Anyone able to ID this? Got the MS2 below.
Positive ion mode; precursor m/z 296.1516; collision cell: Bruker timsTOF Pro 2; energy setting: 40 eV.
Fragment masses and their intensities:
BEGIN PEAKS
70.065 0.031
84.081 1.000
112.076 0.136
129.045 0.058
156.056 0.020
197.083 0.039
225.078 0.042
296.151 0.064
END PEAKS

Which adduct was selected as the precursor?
[M+H]+
Interpret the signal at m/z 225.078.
C12H9N4O+
Suggest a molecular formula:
C16H17N5O
What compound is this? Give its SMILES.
Cc1nnc(-c2cccc(C#N)c2)n1CC(=O)N1CCCC1
